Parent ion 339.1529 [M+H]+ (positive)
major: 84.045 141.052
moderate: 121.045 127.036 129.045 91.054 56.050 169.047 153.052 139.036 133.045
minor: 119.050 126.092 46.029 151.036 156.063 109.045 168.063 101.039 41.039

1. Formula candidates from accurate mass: C20H22N2OS (+1.0 ppm), C17H23FN2O2S (-2.4 ppm), C17H20F2N2O3 (+4.2 ppm), C14H25Cl2FN4 (+4.7 ppm), C15H22F4N2S (+4.9 ppm); 26 CHNOPSFCl formulas within 5 ppm
2. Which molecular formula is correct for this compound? C17H20F2N2O3
3. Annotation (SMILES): CC(C)N1C(=O)CCC1C(=O)NC1(c2c(F)cccc2F)COC1
4. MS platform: Orbitrap ID-X
5. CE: NCE 60%
